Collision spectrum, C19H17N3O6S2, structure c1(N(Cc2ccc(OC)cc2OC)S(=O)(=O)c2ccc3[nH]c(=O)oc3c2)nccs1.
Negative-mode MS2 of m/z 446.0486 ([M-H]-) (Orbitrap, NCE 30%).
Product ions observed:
68.0136 ... 23
79.9567 ... 25 O3S-
133.0162 ... 439
134.0241 ... 25 C7H4NO2-
149.0110 ... 650
196.9778 ... 999
231.0096 ... 32
446.0479 ... 57 C19H16N3O6S2-
